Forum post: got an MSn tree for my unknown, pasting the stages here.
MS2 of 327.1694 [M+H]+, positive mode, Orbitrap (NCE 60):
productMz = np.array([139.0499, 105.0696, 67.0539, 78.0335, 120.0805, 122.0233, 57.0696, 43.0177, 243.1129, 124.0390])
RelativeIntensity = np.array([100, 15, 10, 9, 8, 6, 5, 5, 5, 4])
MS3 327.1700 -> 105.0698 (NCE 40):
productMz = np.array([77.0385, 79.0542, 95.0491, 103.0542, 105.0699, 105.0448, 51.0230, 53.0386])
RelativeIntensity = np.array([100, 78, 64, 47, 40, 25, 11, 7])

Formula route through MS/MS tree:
C19H23N2O3+ -(C11H14N2O3)-> C8H9+
formula	C19H22N2O3
name	6-(oxan-4-yloxy)-N-(1-phenylethyl)pyridine-3-carboxamide
smiles	CC(NC(=O)c1ccc(OC2CCOCC2)nc1)c1ccccc1
